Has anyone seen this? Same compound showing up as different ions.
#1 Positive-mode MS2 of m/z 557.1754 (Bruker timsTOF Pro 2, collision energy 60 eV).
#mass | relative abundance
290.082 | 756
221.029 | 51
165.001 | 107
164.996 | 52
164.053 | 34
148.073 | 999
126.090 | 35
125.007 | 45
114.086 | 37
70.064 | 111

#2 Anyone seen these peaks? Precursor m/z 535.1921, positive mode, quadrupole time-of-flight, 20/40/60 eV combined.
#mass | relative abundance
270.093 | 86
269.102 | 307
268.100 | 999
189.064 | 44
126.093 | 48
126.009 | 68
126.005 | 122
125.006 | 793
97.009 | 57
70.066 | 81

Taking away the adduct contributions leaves 267.0931 from 557.1754 as [2M+Na]+, 267.0924 from 535.1921 as [2M+H]+.
FORMULA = C13H17NO3S
FRAGMENTS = from the [2M+H]+ precursor, 268.100 C13H18NO3S+, 126.093 C7H12NO+, 125.006 C6H5OS+, 70.066 C4H8N+
SMILES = Cc1cscc1C(=O)N(CC(C)C(=O)O)C1CC1
